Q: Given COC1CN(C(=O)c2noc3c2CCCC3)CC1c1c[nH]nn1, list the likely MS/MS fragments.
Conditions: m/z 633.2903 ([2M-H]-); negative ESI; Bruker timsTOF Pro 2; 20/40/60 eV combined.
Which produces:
316.141;100[C15H18N5O3-] 122.060;8[C7H8NO-] 167.094;3[C7H11N4O-] 123.068;2[C5H7N4-]
CCS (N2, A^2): 238.7
